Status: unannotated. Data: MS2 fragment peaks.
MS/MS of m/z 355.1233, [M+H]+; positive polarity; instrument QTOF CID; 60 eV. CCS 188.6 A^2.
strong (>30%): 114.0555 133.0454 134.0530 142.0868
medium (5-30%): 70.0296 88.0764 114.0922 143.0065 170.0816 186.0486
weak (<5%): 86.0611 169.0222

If [M+H]+ is correct, the neutral compound is 355.1233 - 1.0073 = 354.1160 Da.
Formula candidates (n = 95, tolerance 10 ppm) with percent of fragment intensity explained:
C15H19FN4O3S -0.5 ppm, 90%
C9H20FN8O2PS +2.4 ppm, 87%
C17H20ClFN2O3 +3.9 ppm, 94%
Formula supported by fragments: C17H20ClFN2O3, +3.9 ppm, RDBE 8.
Main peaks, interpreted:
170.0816 C8H12NO3+, loss of C9H9ClFN
142.0868 C7H12NO2+, loss of C10H9ClFNO
134.0530 C9H7F+, loss of C8H14ClN2O3
133.0454 C9H6F+, loss of C8H15ClN2O3
114.0555 C5H8NO2+, loss of C12H13ClFNO
In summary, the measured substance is O=C(CCC(=O)N1CCOCC1)NC1CC1c1c(F)cccc1Cl, of composition C17H20ClFN2O3.
